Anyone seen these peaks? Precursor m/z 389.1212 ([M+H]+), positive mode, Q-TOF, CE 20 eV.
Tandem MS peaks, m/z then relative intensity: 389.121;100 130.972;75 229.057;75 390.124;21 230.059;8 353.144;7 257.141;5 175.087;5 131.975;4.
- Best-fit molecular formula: C19H21ClN4OS
- Can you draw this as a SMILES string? Cn1c(CN2CCN(Cc3ccc(Cl)s3)CC2)nc2ccccc2c1=O
